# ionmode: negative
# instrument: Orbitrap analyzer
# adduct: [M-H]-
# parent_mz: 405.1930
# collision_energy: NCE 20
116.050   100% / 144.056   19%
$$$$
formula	C23H26N4O3
smiles	c1c(C2C(C(=O)OCC)=C(C)NC3=C2C(=O)CC(C)(C)C3)nnn1-c1ccccc1
